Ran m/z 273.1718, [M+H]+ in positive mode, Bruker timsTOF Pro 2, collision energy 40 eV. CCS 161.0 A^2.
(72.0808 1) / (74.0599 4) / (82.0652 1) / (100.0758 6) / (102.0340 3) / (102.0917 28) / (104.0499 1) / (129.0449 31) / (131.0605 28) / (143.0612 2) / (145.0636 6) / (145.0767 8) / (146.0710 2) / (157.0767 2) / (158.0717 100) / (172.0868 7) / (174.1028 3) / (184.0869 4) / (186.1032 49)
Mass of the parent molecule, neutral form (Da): 272.1637. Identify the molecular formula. C15H20N4O. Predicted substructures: alcohol; tertiary amine; benzene ring. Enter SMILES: OCCN1CCCN(c2cnc3ccccc3n2)CC1.
